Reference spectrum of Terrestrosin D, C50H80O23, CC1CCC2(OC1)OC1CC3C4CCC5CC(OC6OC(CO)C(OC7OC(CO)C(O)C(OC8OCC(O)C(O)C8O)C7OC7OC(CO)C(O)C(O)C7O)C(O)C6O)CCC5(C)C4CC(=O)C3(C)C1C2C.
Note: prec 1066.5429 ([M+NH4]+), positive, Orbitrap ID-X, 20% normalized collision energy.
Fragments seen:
MZ  norm. int. (%)  assignment
145.0492  27  C6H9O4+
163.0598  59  C6H11O5+
295.1027  40
325.1128  35  C12H21O10+
431.3159  100  C27H43O4+
593.3686  52  C33H53O9+
